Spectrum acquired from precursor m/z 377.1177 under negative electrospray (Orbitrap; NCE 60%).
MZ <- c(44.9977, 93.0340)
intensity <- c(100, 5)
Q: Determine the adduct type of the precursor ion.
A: [M+HCOO]-
Q: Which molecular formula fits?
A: C17H20N2O3S
Q: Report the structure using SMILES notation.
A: CC(=O)c1ccc(CCNC(=O)NCCOc2ccccc2)s1
